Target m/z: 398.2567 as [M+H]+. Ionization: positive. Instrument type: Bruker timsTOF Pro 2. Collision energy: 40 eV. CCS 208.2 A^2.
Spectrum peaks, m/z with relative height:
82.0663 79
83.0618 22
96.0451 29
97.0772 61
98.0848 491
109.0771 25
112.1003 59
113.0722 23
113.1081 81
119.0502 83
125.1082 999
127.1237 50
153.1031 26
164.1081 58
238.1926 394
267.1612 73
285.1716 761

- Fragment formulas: 285.1716 C16H21N4O+, 238.1926 C13H24N3O+, 125.1082 C7H13N2+, 113.1081 C6H13N2+, 98.0848 C5H10N2+
- Candidate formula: C22H31N5O2
- Deduced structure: Cc1ccccc1-c1nc(CN2CCN(C(C)C(=O)NC3CCCC3)CC2)no1
